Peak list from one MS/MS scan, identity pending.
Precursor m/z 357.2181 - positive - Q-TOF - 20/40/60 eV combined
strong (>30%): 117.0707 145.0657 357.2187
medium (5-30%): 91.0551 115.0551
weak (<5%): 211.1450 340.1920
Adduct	[M+H]+
Neutral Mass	356.2100
Precursor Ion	C21H29N2O3+
Fragments	145.0657 C10H9O+, 117.0707 C9H9+, 115.0551 C9H7+
Diagnostic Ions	91.0551 = benzyl/tropylium
Formula	C21H28N2O3
Rdbe	9
Groups	amide, benzene ring, piperidine
Smiles	NC(=O)C1CCOC1CC1CCN(C(=O)c2cccc3c2CCC3)CC1
